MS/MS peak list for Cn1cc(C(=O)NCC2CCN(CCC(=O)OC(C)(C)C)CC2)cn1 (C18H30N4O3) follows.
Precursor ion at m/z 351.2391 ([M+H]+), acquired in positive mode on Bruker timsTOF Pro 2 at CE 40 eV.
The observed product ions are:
109.0398 999
110.0966 113
170.1180 232
192.1137 55
206.1289 27
235.1556 499
295.1767 80
Collision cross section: 192.6
